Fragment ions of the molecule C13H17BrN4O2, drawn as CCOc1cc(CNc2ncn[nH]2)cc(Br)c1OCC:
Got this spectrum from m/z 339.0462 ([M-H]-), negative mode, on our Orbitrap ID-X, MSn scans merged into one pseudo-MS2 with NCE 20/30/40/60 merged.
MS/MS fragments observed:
339.045   100 = C13H16BrN4O2-, 78.918   95 = Br-, 187.062   78, 82.028   67 = C2H2N4-, 203.057   62, 202.049   48, 171.067   36, 231.088   28 = C11H11N4O2-, 148.040   26, 201.042   20, 147.033   19, 131.038   16, 132.045   10, 116.051   8, 174.055   6, 119.038   6
